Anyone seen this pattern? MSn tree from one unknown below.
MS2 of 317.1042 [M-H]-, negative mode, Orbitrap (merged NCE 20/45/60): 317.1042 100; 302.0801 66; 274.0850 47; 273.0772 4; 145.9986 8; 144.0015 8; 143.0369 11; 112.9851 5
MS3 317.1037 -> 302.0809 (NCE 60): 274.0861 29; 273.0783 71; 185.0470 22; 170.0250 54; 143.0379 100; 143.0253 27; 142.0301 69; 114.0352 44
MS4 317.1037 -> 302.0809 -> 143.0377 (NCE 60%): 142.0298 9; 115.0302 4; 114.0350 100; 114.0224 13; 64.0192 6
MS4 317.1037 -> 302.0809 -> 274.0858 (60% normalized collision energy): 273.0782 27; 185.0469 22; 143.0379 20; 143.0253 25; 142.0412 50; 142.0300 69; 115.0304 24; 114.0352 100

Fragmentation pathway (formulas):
C18H13N4O2- -(CH3)-> C17H10N4O2- -(CO)-> C16H10N4O-
FORMULA	C18H14N4O2
SMILES	COc1cccc(-c2cc(=O)n3[nH]c(-c4ccccc4)nc3n2)c1
